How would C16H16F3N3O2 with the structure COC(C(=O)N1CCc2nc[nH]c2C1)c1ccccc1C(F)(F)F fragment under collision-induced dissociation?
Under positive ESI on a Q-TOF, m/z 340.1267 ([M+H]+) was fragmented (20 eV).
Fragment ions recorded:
95.0610 28
107.0609 230 C6H7N2+
122.0717 711 C6H8N3+
159.0420 27 C8H6F3+
189.0525 143 C9H8F3O+
202.0483 39 C9H7F3NO+
214.0679 73 C10H10F2NO2+
234.0741 86 C10H11F3NO2+
265.0952 85
280.1062 999 C14H13F3N3+
308.1010 196 C15H13F3N3O+
340.1275 942 C16H17F3N3O2+
Ion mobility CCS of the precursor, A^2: 178.2
